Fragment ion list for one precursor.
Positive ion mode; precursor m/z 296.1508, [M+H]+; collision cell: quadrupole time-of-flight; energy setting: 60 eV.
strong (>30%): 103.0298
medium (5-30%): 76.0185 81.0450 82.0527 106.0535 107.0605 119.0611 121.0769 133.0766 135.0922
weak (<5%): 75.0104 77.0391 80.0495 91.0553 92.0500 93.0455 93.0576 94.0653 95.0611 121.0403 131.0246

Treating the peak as [M+H]+ leaves a neutral of 296.1508 - 1.0073 = 295.1435 Da.
For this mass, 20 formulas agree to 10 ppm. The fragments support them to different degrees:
C16H17N5O +0.7 ppm, 100%
C13H18FN5O2 -3.1 ppm, 100%
C14H22N3O2P -4.9 ppm, 100%
Rather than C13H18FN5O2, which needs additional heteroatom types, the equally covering C16H17N5O is selected (+0.7 ppm, RDBE 11).
Subformula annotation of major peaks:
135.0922 C8H11N2+, loss of C8H7N3O
133.0766 C8H9N2+, loss of C8H9N3O
121.0769 C7H9N2+, loss of C9H9N3O
119.0611 C7H7N2+, loss of C9H11N3O
103.0298 C6H3N2+, loss of C10H15N3O
81.0450 C4H5N2+, loss of C12H13N3O
76.0185 C5H2N+, loss of C11H16N4O
The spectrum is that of 5-cyano-N-({5H,6H,7H,8H-imidazo[1,2-a]pyridin-6-yl}methyl)-N-methylpyridine-2-carboxamide, C16H17N5O, SMILES CN(CC1CCc2nccn2C1)C(=O)c1ccc(C#N)cn1.
